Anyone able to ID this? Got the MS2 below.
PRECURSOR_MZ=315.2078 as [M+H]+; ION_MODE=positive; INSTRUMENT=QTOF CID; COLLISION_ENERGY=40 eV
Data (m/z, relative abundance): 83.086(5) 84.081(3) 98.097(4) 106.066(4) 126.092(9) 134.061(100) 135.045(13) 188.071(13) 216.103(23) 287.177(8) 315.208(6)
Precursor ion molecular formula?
C19H27N2O2+
What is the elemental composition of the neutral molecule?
C19H26N2O2
List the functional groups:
amide; benzene ring; piperidine
Any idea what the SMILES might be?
Cc1cc(C(=O)N2CCCC(C)C2)ccc1NC(=O)C1CCC1
